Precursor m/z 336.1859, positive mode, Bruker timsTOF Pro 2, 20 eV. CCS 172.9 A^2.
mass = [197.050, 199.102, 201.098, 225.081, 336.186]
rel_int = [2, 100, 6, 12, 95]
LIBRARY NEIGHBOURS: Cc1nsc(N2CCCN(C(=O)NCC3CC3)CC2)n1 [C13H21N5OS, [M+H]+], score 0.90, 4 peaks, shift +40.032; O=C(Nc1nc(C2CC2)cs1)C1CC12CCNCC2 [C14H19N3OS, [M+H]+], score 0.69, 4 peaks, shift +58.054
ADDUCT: [M+H]+
NEUTRAL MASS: 335.1780
CANDIDATE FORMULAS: C10H24F3N5O4 (+1.7 ppm), C16H25N5OS (+1.9 ppm), C17H26N3O2P (+7.0 ppm); 27 CHNOPSFCl formulas within 10 ppm
FORMULA: C16H25N5OS
PRECURSOR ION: C16H26N5OS+
FRAGMENTS: 225.081 C9H13N4OS+; 199.102 C8H15N4S+
SMILES: C1=CCCC(CNC(=O)N2CCCN(c3nc(C)ns3)CC2)C1
